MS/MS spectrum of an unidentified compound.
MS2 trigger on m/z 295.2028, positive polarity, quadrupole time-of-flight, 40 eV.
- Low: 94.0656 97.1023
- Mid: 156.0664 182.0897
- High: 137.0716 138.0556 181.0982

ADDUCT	[M+H]+
FRAGMENTS	181.0982 C9H13N2O2+; 138.0556 C7H8NO2+; 137.0716 C7H9N2O+; 97.1023 C7H13+
FORMULA	C16H26N2O3
RDBE	5
SMILES	CC(C)c1cc(C(=O)N2CCOC(C(C)(C)C)CC2)no1
